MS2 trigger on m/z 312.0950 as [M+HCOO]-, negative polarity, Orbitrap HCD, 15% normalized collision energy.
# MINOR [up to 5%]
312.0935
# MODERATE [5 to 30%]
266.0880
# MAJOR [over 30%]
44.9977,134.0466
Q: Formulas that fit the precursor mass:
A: C10H13N5O4 (+0.2 ppm), C10H19ClFN3S (-1.6 ppm), C7H14FN5O5 (-4.1 ppm), C12H20Cl2FN (+4.2 ppm); 7 CHNOPSFCl formulas within 5 ppm
Q: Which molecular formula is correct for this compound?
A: C10H13N5O4
Q: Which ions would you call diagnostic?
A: 134.0466 = deprotonated adenine
Q: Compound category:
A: Nucleosides, nucleotides, and analogues / Purine nucleosides
Q: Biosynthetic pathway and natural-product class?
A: Carbohydrates / Nucleosides / Purine nucleos(t)ides
Q: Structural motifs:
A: alcohol; imidazole; pyrimidine
Q: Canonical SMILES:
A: Nc1ncnc2c1ncn2C1OC(CO)C(O)C1O
Q: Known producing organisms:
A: Crocus sativus, Ophiocordyceps sinensis, Panax ginseng and others
